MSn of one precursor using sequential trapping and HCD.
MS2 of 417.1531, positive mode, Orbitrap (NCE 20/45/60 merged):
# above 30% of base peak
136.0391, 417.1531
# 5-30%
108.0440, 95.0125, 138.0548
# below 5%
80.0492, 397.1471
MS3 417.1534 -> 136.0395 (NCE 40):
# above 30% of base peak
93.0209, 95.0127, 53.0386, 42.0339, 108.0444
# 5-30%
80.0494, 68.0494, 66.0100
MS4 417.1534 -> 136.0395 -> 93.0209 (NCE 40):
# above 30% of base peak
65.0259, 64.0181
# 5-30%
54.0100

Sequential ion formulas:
C21H20F3N4O2+ -(C14H14F3N3)-> C7H6NO2+ -(C2H3O)-> C5H3NO+
- Ionization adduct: [M+H]+
- Which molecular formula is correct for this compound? C21H19F3N4O2
- Report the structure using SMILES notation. COc1ccc(C(=O)N2CCCn3nc(-c4ccc(C(F)(F)F)cc4)cc3C2)cn1
- Compound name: 2-METHOXY-5-{2-[4-(TRIFLUOROMETHYL)PHENYL]-4H,5H,6H,7H,8H-PYRAZOLO[1,5-A][1,4]DIAZEPINE-5-CARBONYL}PYRIDINE
